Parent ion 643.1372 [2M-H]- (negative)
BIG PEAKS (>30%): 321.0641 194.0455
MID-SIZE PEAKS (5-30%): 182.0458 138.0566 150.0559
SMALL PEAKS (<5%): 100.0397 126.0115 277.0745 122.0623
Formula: C15H15ClN2O4
Fragments: 321.0641 C15H14ClN2O4-, 194.0455 C9H8NO4-, 182.0458 C8H8NO4-
Smiles: O=C(NC1(C(=O)O)CC1)C1CC(=O)N(c2ccc(Cl)cc2)C1
Instrument: Bruker timsTOF Pro 2
Collision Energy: 40 eV
Ccs: 244.8
